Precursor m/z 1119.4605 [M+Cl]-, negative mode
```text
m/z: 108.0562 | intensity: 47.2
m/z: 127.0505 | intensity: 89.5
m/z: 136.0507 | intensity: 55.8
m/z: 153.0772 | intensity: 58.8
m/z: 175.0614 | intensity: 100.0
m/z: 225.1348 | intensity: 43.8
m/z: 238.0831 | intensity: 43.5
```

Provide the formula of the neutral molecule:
C51H68N14O11S
Major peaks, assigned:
238.0831 C10H12N3O4-
Class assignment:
Carboxylic acids and derivatives
Pathway, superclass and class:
Amino acids and Peptides; Oligopeptides; Linear peptides
So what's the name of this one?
litorin
Identify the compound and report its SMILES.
CSCCC(NC(=O)C(Cc1ccccc1)NC(=O)C(Cc1cnc[nH]1)NC(=O)CNC(=O)C(NC(=O)C(C)NC(=O)C(Cc1c[nH]c2ccccc12)NC(=O)C(CCC(N)=O)NC(=O)C1CCC(=O)N1)C(C)C)C(N)=O
Documented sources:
Litoria aurea
MS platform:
Orbitrap ID-X
CE:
stepped or merged NCE 20/30/60
